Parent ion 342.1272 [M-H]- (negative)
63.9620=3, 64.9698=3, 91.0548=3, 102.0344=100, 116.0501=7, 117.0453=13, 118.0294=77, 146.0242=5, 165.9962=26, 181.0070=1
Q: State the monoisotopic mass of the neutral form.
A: 343.1354
Q: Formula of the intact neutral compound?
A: C18H21N3O2S
Q: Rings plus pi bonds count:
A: 10
Q: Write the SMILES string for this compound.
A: O=S(=O)(NC(Cc1ccccc1)CN(C)C)c1ccc(C#N)cc1
Q: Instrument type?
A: Orbitrap ID-X
Q: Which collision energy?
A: NCE 60%
